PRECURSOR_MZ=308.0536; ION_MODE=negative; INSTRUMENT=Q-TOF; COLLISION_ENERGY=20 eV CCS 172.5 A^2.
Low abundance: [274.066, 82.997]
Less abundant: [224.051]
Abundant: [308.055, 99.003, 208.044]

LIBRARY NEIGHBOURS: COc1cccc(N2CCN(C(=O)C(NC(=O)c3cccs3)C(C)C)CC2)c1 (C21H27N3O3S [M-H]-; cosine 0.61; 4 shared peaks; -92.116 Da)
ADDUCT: [M-H]-
CANDIDATE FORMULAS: C13H15N3O2S2 (+1.0 ppm), C15H10F3NO3 (-1.3 ppm), C8H16ClF3N3O2P (-3.9 ppm), C12H12ClN5O3 (-6.4 ppm), C9H15N3O7S (-7.1 ppm); 66 CHNOPSFCl formulas within 10 ppm
FORMULA: C13H15N3O2S2
FRAGMENTS: 224.051 C9H10N3O2S-; 208.044 C10H10NO2S-; 99.003 C3H3N2S-
SMILES: CC(C)C(NC(=O)c1cccs1)C(=O)Nc1nccs1
